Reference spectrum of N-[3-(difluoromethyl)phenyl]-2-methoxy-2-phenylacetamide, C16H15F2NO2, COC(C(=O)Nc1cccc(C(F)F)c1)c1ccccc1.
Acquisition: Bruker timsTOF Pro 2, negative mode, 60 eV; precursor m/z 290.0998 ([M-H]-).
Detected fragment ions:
	102.035[100] C7H4N-
	117.034[5] C8H5O-
	120.025[9] C7H3FN-
	141.038[5]
CCS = 169.4
